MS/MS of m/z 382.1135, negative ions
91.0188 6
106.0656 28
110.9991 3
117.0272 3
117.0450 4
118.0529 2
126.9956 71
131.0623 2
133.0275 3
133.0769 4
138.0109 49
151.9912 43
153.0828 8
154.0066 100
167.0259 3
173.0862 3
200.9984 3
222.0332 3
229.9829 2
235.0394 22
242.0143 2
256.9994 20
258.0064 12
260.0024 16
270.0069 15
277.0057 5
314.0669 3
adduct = [M-H]-
candidate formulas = C18H20ClF2N3O2 (-1.1 ppm), C9H21F3N5O6P (+6.8 ppm), C12H23Cl2N7O3 (-8.3 ppm); 119 CHNOPSFCl formulas within 10 ppm
formula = C18H20ClF2N3O2
fragments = 154.0066 C7H5ClNO-; 153.0828 C8H10FN2-; 151.9912 C7H3ClNO-; 138.0109 C5HFN3O-; 133.0769 C8H9N2-; 126.9956 C6H4ClO-; 106.0656 C7H8N-; 91.0188 C6H3O-
smiles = CC(C)Cn1ncc(C(=O)NC2CCOc3c(Cl)cccc32)c1C(F)F
name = N-(8-chloro-3,4-dihydro-2H-1-benzopyran-4-yl)-5-(difluoromethyl)-1-(2-methylpropyl)-1H-pyrazole-4-carboxamide
instrument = Bruker timsTOF Pro 2
collision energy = 60 eV
ccs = 202.9
